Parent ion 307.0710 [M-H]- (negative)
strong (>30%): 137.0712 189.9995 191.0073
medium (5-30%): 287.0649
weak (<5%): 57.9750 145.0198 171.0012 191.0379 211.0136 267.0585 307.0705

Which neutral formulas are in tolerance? C18H13FN2S (-0.2 ppm), C8H19F2N2O4PS (+3.7 ppm), C15H14F2N2OS (-3.9 ppm); 34 CHNOPSFCl formulas within 5 ppm
Neutral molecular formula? C15H14F2N2OS
Interpreted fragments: 287.0649 C15H12FN2OS-, 211.0136 C9H5F2N2S-, 189.9995 C9H3FN2S-, 171.0012 C9H3N2S-
Groups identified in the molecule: amide, benzene ring, thiazole, aryl fluoride
What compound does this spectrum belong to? N-[4-(2,4-difluorophenyl)-1,3-thiazol-2-yl]cyclopentanecarboxamide
Annotated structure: c1(-c2csc(NC(=O)C3CCCC3)n2)ccc(F)cc1F
Which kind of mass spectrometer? Orbitrap ID-X
Collision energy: 60% (normalized)
